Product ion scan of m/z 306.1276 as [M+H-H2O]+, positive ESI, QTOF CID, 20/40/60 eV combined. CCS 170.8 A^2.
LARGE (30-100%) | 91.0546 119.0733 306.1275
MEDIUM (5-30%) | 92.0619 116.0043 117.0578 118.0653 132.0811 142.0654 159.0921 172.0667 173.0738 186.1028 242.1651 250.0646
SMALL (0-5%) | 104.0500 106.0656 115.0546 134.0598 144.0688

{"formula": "C15H21N3O3S", "groups": "alcohol; aniline nitrogen; sulfonamide; benzene ring; imidazole", "smiles": "CCC(C)n1cnc(S(=O)(=O)Nc2cc(CO)ccc2C)c1"}
